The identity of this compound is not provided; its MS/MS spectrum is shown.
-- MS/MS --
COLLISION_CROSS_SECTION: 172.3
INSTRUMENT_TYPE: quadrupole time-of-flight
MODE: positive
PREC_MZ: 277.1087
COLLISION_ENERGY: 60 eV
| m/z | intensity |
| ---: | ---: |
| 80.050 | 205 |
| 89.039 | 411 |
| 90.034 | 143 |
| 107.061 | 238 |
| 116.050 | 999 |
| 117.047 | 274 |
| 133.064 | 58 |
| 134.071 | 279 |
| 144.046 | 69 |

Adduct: [M+H]+
Formula: C16H12N4O
Groups: amide, benzene ring, indole, pyrazole
Smiles: O=C(Nc1ccc2c[nH]nc2c1)c1cccc2cc[nH]c12
